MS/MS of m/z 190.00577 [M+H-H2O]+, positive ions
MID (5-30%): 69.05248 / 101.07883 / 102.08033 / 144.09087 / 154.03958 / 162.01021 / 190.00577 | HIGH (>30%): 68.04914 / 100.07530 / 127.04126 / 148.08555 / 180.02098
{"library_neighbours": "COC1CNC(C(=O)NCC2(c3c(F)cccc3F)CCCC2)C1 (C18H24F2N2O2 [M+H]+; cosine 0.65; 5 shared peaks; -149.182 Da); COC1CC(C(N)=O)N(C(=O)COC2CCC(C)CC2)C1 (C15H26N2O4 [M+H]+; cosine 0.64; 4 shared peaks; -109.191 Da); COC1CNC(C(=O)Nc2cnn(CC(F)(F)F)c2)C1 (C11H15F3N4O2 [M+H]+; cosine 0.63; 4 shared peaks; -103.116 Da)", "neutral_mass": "207.0087", "formula": "C10H6ClNO2", "fragments": "162.01021 C9H5ClN+, 127.04126 C9H5N+", "groups": "carboxylic acid, benzene ring, pyridine, aryl chloride", "smiles": "OC(=O)c1cc(Cl)cc2cccnc12", "instrument": "Orbitrap ID-X", "collision_energy": "merged NCE 20/30/60"}
